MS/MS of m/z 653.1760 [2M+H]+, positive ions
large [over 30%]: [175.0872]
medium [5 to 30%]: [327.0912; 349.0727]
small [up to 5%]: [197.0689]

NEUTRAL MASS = 326.0837
FORMULA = C16H14N4O2S
PRECURSOR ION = C32H29N8O4S2+
SMILES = O=C1NCCN(Cc2nc(-c3cccs3)no2)c2ccccc21
INSTRUMENT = Bruker timsTOF Pro 2
COLLISION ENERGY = 40 eV
CCS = 237.7
